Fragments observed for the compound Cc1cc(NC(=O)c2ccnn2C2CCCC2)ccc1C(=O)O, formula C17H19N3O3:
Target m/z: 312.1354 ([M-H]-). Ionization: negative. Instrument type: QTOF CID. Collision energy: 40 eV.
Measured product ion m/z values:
- 67.029/144
- 106.066/43
- 108.081/157
- 132.046/1000
- 157.078/26
- 176.035/225
- 200.083/116
- 244.074/26
- 312.135/34
Collision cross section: 190.9
